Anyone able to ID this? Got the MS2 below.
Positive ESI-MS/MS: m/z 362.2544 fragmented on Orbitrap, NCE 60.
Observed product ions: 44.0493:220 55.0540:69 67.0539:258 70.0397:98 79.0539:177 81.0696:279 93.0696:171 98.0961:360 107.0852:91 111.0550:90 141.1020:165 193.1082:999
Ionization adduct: [M+H]+. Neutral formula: C19H31N5O2. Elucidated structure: O=C(NC1CCOC2(CCCCC2)C1)N1CCCC(Cn2ccnn2)C1. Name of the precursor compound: N-{1-oxaspiro[5.5]undecan-4-yl}-3-[(1H-1,2,3-triazol-1-yl)methyl]piperidine-1-carboxamide.
